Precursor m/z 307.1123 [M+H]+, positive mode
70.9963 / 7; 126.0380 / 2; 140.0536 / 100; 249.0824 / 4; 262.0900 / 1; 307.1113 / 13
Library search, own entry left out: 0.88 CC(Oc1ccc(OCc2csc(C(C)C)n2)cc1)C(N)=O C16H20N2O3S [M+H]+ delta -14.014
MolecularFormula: C15H18N2O3S
Product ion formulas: 249.0824 C13H15NO2S+; 140.0536 C7H10NS+
Any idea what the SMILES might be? c1cc(OCC(N)=O)ccc1OCc1csc(C(C)C)n1
Instrument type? Bruker timsTOF Pro 2
Energy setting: stepped 20/40/60 eV
CCS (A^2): 165.8
